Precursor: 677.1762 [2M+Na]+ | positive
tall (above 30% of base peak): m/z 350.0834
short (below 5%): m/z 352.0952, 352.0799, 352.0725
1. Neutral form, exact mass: 327.0929
2. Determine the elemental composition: C18H17NO3S
3. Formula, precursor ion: C36H34N2NaO6S2+
4. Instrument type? Bruker timsTOF Pro 2
5. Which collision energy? 20 eV
6. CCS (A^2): 257.4
